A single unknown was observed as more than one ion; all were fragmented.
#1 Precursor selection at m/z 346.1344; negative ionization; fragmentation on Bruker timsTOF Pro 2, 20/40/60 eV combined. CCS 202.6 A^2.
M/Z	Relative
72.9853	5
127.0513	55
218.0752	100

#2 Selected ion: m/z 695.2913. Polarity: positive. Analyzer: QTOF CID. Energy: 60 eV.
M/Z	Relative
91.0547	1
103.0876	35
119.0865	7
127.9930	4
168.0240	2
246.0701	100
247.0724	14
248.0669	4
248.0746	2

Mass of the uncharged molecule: 347.1417 from 346.1344 as [M-H]-; 347.1420 from 695.2913 as [2M+H]+.
Anyone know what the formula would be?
C16H21N5O2S
Which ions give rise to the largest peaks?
from the [M-H]- precursor, 218.0752 C11H12N3S-; 127.0513 C5H7N2O2-
Putative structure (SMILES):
CCNC(=O)CNC(=O)Nc1nnc(C(C)(C)c2ccccc2)s1
